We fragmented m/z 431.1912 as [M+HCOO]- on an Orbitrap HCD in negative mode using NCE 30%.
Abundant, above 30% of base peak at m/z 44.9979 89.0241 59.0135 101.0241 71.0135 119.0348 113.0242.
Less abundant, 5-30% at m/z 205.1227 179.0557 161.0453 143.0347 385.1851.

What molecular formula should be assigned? C19H30O8
From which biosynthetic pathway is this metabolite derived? Terpenoids / Apocarotenoids
Enter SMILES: CC1=CC(=O)CC(C)(C)C1C=CC(CO)OC1OC(CO)C(O)C(O)C1O
Which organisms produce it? Opuntia ficus-indica
